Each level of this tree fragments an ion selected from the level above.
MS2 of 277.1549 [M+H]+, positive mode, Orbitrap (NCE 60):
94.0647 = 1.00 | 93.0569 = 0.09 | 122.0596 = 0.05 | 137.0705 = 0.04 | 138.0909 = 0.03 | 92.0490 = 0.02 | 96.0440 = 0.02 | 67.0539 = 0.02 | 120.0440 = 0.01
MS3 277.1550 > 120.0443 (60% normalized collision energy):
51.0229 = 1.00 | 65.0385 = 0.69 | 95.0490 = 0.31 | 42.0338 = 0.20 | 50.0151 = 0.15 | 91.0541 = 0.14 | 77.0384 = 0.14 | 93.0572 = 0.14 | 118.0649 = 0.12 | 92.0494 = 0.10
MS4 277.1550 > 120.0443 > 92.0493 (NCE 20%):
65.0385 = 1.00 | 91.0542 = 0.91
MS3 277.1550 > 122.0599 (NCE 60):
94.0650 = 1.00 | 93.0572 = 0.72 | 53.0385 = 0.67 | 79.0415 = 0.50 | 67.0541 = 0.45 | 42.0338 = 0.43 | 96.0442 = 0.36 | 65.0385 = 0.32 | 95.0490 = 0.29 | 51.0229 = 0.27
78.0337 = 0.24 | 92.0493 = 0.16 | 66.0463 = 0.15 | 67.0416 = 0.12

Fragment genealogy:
C15H21N2O3+ -(C8H15NO2)-> C7H6NO+ -(CO)-> C6H6N+
C15H21N2O3+ -(C8H13NO2)-> C7H8NO+
- Formula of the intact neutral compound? C15H20N2O3
- Structure, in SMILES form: Cc1cc(C(=O)N2CCC(CCC(=O)O)CC2)ccn1
